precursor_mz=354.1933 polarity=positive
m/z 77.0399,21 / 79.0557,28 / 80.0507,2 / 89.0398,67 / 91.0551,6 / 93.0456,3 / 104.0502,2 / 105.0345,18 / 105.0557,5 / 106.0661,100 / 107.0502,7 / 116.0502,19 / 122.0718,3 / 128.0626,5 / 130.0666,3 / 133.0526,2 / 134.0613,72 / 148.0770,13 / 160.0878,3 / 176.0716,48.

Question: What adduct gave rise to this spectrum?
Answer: [M+H]+
Question: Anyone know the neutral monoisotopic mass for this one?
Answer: 353.1852
Question: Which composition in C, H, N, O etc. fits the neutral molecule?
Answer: C19H23N5O2
Question: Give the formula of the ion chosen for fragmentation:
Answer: C19H24N5O2+
Question: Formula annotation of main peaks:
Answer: 176.0716 C10H10NO2+, 134.0613 C8H8NO+, 116.0502 C8H6N+, 106.0661 C7H8N+, 105.0345 C7H5O+, 89.0398 C7H5+, 79.0557 C6H7+, 77.0399 C6H5+
Question: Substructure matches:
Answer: amide; benzene ring
Question: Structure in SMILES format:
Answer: CC(=O)NCc1ccc(C(=O)NCc2nnc(C3CC3)n2C2CC2)cc1
Question: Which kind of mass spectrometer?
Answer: Bruker timsTOF Pro 2
Question: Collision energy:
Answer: 60 eV
Question: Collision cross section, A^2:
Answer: 197.4
